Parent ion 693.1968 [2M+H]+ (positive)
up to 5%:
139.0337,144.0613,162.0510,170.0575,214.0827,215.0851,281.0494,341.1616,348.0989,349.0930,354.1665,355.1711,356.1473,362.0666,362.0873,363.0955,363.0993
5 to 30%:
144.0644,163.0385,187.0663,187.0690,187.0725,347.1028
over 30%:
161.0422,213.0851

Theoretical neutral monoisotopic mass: 346.0963
Which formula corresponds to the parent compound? C15H17F3N2O2S
Structure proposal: FC(F)(F)C(O)CCNC(=O)NC(C)c1csc2ccccc12
Instrument: Bruker timsTOF Pro 2
CE: 40 eV
Collision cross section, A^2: 247.6
